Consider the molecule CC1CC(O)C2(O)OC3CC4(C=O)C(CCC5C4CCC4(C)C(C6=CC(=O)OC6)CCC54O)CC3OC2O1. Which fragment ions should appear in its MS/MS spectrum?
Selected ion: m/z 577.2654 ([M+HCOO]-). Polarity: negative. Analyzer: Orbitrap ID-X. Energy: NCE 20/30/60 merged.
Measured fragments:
44.9978:4 71.0498:6 85.0291:2 97.0291:7 99.0447:3 109.0291:2 127.0395:100 403.2102:24
